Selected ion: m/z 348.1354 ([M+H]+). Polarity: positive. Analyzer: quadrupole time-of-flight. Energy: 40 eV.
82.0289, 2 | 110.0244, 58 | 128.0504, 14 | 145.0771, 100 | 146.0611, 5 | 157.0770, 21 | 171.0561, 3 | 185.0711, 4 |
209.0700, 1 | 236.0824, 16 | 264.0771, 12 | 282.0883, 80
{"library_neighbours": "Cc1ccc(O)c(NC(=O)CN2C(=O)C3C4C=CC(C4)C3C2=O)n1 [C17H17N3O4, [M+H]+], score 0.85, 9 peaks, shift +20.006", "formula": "C20H17N3O3", "fragments": "282.0883 C15H12N3O3+, 264.0771 C15H10N3O2+, 236.0824 C14H10N3O+, 157.0770 C10H9N2+, 146.0611 C9H8NO+, 145.0771 C9H9N2+, 128.0504 C9H6N+, 110.0244 C5H4NO2+", "rdbe": "14", "smiles": "O=C(CN1C(=O)C2C3C=CC(C3)C2C1=O)Nc1ccc2ccccc2n1"}
